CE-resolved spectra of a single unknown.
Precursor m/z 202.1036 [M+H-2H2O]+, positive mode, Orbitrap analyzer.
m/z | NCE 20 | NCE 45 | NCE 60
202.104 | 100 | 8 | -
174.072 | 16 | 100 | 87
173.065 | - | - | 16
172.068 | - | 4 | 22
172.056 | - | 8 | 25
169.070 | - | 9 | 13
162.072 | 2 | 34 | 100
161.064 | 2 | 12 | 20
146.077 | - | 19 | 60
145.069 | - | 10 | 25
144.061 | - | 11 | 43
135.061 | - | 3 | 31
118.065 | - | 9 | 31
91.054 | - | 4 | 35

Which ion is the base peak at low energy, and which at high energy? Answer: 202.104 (C11H13BNO2+) and 162.072 (C8H9BNO2+), respectively.
Question: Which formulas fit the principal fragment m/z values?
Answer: 174.072 C9H9BNO2+, 173.065 C9H8BNO2+, 172.068 C10H9BO2+, 172.056 C9H7BNO2+, 169.070 C10H8BNO+, 162.072 C8H9BNO2+, 161.064 C8H8BNO2+, 146.077 C8H9BNO+
Question: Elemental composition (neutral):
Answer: C11H16BNO4
Question: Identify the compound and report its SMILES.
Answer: c12cccc(OCCCO)c1B(O)OC2CN
Question: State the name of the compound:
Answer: Epetraborole
